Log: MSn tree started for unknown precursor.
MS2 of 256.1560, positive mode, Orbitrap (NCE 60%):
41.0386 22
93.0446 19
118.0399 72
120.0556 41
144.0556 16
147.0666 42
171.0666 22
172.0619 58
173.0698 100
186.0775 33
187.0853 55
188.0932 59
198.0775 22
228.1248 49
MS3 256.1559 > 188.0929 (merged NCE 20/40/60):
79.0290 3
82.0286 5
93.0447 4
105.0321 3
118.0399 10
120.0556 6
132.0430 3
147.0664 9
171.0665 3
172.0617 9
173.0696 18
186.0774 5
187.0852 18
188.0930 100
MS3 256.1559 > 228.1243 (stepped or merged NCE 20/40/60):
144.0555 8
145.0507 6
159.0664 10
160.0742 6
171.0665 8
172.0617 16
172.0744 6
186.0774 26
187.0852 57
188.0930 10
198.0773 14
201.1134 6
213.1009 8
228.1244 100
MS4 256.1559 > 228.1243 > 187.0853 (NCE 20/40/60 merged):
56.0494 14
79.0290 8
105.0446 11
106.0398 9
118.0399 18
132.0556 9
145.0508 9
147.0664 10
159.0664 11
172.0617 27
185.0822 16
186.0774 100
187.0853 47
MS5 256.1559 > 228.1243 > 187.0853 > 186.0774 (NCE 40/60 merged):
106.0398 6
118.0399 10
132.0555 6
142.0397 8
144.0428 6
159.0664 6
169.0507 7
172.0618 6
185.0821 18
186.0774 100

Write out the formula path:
C14H18N5+ -(C5H8)-> C9H10N5+
C14H18N5+ -(C2H4)-> C12H14N5+ -(C3H5)-> C9H9N5+ -(H)-> C9H8N5+
What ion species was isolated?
[M+H]+
Suggest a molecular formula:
C14H17N5
Annotation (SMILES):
Cc1nn(C)c2nc(NCC3CCC3)c(C#N)cc12
